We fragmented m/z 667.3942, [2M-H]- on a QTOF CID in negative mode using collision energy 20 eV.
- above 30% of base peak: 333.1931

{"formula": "C17H26N4O3", "fragments": "333.1931 C17H25N4O3-"}
